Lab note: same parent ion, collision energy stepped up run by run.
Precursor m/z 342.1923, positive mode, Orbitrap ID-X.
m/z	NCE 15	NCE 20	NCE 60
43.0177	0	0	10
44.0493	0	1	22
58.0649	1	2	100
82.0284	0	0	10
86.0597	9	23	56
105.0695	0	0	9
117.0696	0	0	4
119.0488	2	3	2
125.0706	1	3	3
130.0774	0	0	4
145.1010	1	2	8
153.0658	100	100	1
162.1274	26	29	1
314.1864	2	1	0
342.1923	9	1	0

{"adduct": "[M+H]+", "fragments": "162.1274 C11H16N+, 86.0597 C4H8NO+, 58.0649 C3H8N+, 44.0493 C2H6N+", "formula": "C18H23N5O2", "smiles": "Cc1ccccc1C1CCN(C(=O)c2cn(CC(=O)N(C)C)nn2)C1"}
